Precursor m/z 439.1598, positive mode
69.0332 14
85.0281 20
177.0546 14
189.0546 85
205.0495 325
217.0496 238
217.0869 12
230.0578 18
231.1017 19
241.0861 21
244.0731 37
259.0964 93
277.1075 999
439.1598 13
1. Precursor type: [M+H]+
2. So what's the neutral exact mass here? 438.1526
3. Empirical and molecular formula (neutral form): C21H26O10
4. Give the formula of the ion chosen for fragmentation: C21H27O10+
5. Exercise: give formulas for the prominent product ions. 277.1075 C15H17O5+, 217.0496 C12H9O4+, 205.0495 C11H9O4+
6. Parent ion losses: C6H10O5 (an anhydrohexose) to 277.1075
7. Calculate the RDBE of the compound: 9
8. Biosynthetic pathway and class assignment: Polyketides; Chromanes
9. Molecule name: Monnieriside g
10. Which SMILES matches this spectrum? Cc1cc(=O)c2c(O)c3c(cc2o1)OC(C(C)(C)OC1OC(CO)C(O)C(O)C1O)C3
11. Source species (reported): Cnidium monnieri
12. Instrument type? Orbitrap ID-X
13. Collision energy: NCE 15/20/60 merged
